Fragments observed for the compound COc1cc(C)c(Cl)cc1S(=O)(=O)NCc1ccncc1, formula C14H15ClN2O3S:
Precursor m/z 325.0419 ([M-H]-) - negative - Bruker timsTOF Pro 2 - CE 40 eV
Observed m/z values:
S, 30-100%: 63.9626 64.9706 125.0168 140.0037 141.0117 155.9974 | M, 5-30%: 78.0341 78.0369 155.0266 171.0236 187.9690 188.9792 204.9754 | W, 0-5%: 169.0080 229.0528 325.0416
